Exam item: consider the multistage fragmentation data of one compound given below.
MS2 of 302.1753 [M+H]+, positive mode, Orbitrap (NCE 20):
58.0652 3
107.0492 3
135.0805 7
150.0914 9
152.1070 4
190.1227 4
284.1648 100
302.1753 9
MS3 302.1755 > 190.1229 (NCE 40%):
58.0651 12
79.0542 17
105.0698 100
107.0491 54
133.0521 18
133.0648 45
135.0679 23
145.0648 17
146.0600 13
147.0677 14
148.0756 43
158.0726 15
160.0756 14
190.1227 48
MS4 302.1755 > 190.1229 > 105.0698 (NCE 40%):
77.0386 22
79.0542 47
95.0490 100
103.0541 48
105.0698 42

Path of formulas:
C18H24NO3+ -(C6H8O2)-> C12H16NO+ -(C4H7NO)-> C8H9+
{"formula": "C18H23NO3", "smiles": "C(Oc1ccccc1)C(C)NC(C)C(O)c1ccc(O)cc1", "name": "isoxsuprine"}
